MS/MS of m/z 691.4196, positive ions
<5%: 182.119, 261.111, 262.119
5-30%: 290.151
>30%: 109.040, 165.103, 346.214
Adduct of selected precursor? [2M+H]+. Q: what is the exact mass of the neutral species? 345.2052. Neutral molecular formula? C19H27N3O3. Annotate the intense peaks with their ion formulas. 346.214 C19H28N3O3+; 290.151 C15H20N3O3+; 165.103 C9H13N2O+; 109.040 C5H5N2O+. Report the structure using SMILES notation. CCOc1ccc(OCC)c(NC(=O)c2cnn(C(C)(C)C)c2C)c1. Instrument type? Bruker timsTOF Pro 2. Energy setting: 20/40/60 eV combined. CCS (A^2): 270.0.
